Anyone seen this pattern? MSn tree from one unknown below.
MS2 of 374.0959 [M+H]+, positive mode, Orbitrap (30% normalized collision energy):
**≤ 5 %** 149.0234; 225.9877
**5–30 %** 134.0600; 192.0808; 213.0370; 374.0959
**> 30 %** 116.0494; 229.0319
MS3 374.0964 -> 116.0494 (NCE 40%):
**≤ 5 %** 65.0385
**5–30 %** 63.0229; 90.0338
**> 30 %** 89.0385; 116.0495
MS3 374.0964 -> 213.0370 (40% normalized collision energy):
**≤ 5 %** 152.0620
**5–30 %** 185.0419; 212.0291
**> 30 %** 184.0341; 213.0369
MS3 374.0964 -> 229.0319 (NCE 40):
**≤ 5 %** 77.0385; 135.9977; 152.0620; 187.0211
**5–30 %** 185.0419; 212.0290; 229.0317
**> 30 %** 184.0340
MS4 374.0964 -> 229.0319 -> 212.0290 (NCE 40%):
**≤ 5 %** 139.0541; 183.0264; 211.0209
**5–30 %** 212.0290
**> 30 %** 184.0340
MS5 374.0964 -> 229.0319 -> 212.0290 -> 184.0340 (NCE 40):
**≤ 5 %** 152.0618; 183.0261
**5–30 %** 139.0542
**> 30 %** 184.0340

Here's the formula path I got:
C21H16N3O2S+ -(C13H10N2O2S)-> C8H6N+
C21H16N3O2S+ -(C8H7N3)-> C13H9O2S+ -(HO)-> C13H8OS+ -(CO)-> C12H8S+
formula	C21H15N3O2S
smiles	N#Cc1ccccc1CN1N=C(c2ccccc2)c2ccccc2S1(=O)=O
